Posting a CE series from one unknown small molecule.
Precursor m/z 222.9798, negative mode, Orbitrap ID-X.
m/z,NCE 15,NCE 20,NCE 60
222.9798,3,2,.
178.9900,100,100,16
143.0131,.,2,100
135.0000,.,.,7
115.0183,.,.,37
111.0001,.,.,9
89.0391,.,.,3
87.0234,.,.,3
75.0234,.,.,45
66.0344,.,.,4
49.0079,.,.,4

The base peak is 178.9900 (C9H4ClO2-) when the collision energy is low and 143.0131 (C9H3O2-) when it is high.
1. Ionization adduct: [M-H]-
2. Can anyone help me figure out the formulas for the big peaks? 178.9900 C9H4ClO2-; 143.0131 C9H3O2-; 115.0183 C8H3O-
3. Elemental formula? C10H5ClO4
4. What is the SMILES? Clc1ccc2c(=O)cc(C(=O)O)oc2c1
